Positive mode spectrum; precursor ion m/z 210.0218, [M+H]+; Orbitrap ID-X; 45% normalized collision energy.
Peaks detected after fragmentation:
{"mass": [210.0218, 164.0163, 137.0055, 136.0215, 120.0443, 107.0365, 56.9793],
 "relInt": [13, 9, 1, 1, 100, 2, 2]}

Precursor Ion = C9H8NO3S+
Formula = C9H7NO3S
Smiles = Cc1ccc(-c2nc(C(=O)O)cs2)o1
